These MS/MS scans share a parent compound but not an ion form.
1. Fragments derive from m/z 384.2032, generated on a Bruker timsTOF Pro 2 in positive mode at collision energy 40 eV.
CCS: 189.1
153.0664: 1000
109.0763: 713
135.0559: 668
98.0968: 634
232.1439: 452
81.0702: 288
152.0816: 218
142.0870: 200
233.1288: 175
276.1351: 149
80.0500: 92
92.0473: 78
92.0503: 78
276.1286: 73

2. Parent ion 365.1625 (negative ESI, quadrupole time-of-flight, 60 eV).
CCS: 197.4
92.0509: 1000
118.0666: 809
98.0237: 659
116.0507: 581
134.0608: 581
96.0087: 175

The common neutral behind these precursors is 366.1694 from 384.2032 as [M+NH4]+; 366.1698 from 365.1625 as [M-H]-.
Elemental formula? C20H22N4O3. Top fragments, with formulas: from the [M+NH4]+ precursor, 233.1288 C13H17N2O2+, 232.1439 C13H18N3O+, 153.0664 C7H9N2O2+, 135.0559 C7H7N2O+, 109.0763 C6H9N2+. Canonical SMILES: CC(=O)Nc1ccc(CNC(=O)C2CC(=O)N(C)C2c2cccnc2)cc1.
